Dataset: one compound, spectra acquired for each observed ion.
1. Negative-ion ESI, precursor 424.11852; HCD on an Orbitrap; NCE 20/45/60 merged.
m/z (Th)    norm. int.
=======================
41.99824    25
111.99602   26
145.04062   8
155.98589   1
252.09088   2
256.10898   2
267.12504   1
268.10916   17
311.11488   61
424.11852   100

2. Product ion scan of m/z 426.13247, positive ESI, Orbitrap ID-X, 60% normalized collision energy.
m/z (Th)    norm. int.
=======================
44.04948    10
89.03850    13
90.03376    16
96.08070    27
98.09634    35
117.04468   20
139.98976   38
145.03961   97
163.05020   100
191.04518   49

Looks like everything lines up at 425.1258 from 424.11852 as [M-H]-; 425.1252 from 426.13247 as [M+H]+ neutral.
Q: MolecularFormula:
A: C21H20ClN5O3
Q: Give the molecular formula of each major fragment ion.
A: from the [M-H]- precursor, 311.11488 C16H15N4O3-, 268.10916 C15H14N3O2-, 145.04062 C8H5N2O-, 111.99602 C5H3ClN-, 41.99824 CNO-
Q: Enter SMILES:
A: N1(C(=O)c2n[nH]c3ccccc3c2=O)CCCC(CNC(=O)c2ccncc2Cl)C1
